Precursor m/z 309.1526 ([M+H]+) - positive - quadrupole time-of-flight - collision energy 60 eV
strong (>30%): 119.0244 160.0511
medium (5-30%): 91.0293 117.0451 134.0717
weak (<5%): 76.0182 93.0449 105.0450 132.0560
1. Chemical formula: C15H18F2N4O
2. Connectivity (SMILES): O=C(NCCC1CCC(F)(F)C1)Nc1ccc2nccn2c1
